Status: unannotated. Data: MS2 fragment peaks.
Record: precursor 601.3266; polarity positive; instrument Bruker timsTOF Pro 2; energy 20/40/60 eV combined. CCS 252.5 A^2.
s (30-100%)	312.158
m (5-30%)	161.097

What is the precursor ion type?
[2M+Na]+
Neutral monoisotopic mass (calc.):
289.1678
Parent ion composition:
C34H46N2NaO6+
Determine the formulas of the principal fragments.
312.158 C17H23NNaO3+, 161.097 C11H13O+
Calculated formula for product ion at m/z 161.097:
C11H13O+
What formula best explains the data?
C17H23NO3
Total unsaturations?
7
Groups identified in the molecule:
amide; methoxy; benzene ring
Molecule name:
N-[cyclopropyl(4-methoxyphenyl)methyl]-2-(cyclopropylmethoxy)acetamide
Canonical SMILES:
COc1ccc(C(NC(=O)COCC2CC2)C2CC2)cc1
